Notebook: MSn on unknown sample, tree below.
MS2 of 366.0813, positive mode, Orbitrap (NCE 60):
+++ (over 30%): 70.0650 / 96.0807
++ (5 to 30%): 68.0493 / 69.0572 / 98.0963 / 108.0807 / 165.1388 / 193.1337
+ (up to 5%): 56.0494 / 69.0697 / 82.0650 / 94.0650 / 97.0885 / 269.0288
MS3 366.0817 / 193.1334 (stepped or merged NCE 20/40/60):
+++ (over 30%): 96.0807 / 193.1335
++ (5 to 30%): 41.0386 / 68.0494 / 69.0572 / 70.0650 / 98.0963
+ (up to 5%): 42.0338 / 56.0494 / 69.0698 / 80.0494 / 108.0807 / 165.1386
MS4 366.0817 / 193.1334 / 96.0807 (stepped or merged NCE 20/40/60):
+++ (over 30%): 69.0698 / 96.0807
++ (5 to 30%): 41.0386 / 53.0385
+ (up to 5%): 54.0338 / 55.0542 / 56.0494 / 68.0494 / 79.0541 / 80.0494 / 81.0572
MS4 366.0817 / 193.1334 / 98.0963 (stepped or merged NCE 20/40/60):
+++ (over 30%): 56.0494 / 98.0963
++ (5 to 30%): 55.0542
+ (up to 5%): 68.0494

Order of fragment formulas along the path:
C16H21BrN3O2+, minus C5H4BrNO gives C11H17N2O+, minus C5H7NO gives C6H10N+
C16H21BrN3O2+, minus C5H4BrNO gives C11H17N2O+, minus C5H5NO gives C6H12N+
Adduct	[M+H]+
Formula	C16H20BrN3O2
Smiles	O=C1C(N2CCC(Oc3ccncc3Br)C2)CCN1C1CC1
